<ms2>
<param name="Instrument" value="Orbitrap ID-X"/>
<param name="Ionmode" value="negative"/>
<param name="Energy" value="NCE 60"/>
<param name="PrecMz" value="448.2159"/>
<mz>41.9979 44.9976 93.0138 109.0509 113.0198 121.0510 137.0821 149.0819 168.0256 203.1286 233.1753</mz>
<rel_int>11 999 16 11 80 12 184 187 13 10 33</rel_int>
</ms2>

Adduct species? [M+HCOO]-
How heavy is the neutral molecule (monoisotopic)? 403.2184
Which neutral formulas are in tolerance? C17H32F3NO6 (-1.2 ppm), C21H27F2N5O (-1.7 ppm), C18H33F4NO2S (+2.2 ppm), C13H34N5O7P (-4.7 ppm); 30 CHNOPSFCl formulas within 5 ppm
Top-ranked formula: C21H27F2N5O
What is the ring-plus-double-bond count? 10
Candidate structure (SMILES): CCNc1cc(N2CCCC(CCC(=O)NCc3cc(F)cc(F)c3)C2)ncn1
